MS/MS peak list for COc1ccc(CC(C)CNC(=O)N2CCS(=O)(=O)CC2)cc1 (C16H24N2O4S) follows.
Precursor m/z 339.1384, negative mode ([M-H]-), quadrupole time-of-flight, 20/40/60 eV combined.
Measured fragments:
+++ [over 30%] at m/z 134.0278 [C4H8NO2S-].
++ [5 to 30%] at m/z 247.1506, 247.1457 [C14H19N2O2-].
+ [up to 5%] at m/z 339.1342.
CCS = 183.9
